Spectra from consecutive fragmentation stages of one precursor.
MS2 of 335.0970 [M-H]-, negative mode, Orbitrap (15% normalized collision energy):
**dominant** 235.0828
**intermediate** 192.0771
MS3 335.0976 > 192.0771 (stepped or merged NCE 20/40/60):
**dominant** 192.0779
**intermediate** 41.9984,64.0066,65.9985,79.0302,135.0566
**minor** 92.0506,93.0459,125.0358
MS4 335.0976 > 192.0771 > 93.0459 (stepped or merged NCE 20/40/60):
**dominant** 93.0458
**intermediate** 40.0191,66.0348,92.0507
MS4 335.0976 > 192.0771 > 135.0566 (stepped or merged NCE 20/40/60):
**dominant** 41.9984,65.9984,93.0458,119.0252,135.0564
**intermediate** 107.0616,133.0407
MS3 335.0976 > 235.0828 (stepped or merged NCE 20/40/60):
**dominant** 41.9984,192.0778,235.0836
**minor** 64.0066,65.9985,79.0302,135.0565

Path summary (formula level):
C12H14F3N4O4- -(C3H4F3NO2)-> C9H10N3O2- -(C4H5NO2)-> C5H5N2-
C12H14F3N4O4- -(C3H4F3NO2)-> C9H10N3O2- -(C2H3NO)-> C7H7N2O-
C12H14F3N4O4- -(C2H3F3O)-> C10H11N4O3-
1. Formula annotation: C12H15F3N4O4
2. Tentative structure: Cn1c(=O)cc(N2CCC(NC(=O)OCC(F)(F)F)C2)[nH]c1=O
